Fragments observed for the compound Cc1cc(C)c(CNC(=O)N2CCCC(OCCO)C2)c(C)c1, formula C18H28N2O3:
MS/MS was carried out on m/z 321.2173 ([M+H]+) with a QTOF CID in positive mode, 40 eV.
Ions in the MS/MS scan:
(67.0546, 2) (C5H7+)|(84.0813, 66) (C5H10N+)|(105.0707, 6) (C8H9+)|(110.0608, 10) (C6H8NO+)|(128.0717, 36) (C6H10NO2+)|(133.1024, 100) (C10H13+)|(146.1188, 4) (C7H16NO2+)|(172.0975, 8) (C8H14NO3+)
